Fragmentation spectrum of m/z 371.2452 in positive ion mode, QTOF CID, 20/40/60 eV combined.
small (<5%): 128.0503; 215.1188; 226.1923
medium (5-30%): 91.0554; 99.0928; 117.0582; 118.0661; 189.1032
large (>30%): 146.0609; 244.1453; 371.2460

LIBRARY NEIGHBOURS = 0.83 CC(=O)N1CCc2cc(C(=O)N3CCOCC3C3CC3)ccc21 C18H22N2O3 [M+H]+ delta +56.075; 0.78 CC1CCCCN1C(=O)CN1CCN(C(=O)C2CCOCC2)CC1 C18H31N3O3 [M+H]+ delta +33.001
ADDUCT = [M+H]+
NEUTRAL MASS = 370.2369
FORMULA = C21H30N4O2
RDBE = 9
SMILES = CC1CCCCN1C(=O)CN1CCN(C(=O)C2CC2c2cccnc2)CC1
NAME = rac-1-(2-methylpiperidin-1-yl)-2-{4-[(1R,2R)-2-(pyridin-3-yl)cyclopropanecarbonyl]piperazin-1-yl}ethan-1-one
